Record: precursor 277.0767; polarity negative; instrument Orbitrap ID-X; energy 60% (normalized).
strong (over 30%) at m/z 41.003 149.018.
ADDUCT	[M-H]-
NEUTRAL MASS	278.0837
CANDIDATE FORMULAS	C12H14N4O2S (+0.8 ppm), C10H16FN2O4P (+2.9 ppm), C9H15FN4O3S (-3.3 ppm), C7H9F3N8O (-4.2 ppm), C9H12F2N4O4 (+4.7 ppm); 17 CHNOPSFCl formulas within 5 ppm
FORMULA	C12H14N4O2S
GROUPS	amide, tertiary amine, thiazole
SMILES	o1nc(C)cc1C(=O)Nc1nc2c(s1)CN(C)CC2
